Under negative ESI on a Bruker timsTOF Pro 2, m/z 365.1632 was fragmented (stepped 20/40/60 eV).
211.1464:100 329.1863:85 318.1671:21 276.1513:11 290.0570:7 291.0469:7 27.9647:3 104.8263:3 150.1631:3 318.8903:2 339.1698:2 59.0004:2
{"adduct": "[M+Cl]-", "neutral_mass": "330.1943", "candidate_formulas": "C19H26N2O3 (-1.6 ppm), C17H31O4P (-6.7 ppm), C18H31ClO3 (-7.2 ppm); 26 CHNOPSFCl formulas within 10 ppm", "formula": "C19H26N2O3", "fragments": "329.1863 C19H25N2O3-, 211.1464 C11H19N2O2-", "neutral_losses": "ClH (hydrogen chloride) to 329.1863", "smiles": "O=C(NCC1(CO)CCC1)C1CCCN1C(=O)Cc1ccccc1", "name": "N-{[1-(hydroxymethyl)cyclobutyl]methyl}-1-(2-phenylacetyl)pyrrolidine-2-carboxamide"}
